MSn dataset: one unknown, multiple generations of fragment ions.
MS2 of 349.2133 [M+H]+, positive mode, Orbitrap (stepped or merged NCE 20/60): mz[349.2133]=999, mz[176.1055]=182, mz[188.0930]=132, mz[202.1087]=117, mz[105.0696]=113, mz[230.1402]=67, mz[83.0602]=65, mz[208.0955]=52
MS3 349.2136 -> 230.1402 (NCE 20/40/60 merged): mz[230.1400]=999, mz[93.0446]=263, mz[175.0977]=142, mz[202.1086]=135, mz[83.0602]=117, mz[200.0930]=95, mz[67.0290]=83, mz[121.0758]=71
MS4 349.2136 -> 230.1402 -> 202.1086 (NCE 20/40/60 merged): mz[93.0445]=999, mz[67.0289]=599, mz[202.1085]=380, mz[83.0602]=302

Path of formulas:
C20H25N6+ -(C8H9N)-> C12H16N5+ -(C2H4)-> C10H12N5+
Question: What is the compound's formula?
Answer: C20H24N6
Question: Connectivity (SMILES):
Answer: Cc1nccn1-c1cc(N2CCN(CCc3ccccc3)CC2)ncn1
